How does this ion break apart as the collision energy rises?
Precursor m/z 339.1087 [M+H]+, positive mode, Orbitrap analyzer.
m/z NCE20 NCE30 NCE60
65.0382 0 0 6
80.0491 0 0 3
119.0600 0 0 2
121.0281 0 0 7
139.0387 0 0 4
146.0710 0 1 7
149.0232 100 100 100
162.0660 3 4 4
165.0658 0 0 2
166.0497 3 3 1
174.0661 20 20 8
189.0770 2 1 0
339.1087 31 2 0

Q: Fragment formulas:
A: 174.0661 C9H8N3O+, 149.0232 C8H5O3+
Q: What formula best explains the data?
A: C17H14N4O4
Q: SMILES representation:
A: O=C(c1ccc2c(c1)OCO2)N1CCc2nc3cc[nH]n3c(=O)c2C1
